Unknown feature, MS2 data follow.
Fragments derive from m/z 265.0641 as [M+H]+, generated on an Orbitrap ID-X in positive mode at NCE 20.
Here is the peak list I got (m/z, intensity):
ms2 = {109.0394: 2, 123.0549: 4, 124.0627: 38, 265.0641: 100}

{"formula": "C12H12N2O3S", "groups": "methoxy, sulfonamide, benzene ring, pyridine", "smiles": "c1ccc(S(=O)(=O)Nc2ccc(OC)nc2)cc1"}
